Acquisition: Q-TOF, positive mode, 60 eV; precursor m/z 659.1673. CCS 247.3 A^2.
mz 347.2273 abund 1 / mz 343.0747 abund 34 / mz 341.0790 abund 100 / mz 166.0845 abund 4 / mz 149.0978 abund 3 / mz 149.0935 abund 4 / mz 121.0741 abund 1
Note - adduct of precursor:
[2M+Na]+
What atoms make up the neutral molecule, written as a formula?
C15H15ClN4O2
Q: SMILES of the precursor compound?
Cn1cc(N2CCC(NC(=O)c3ccccc3Cl)C2=O)cn1
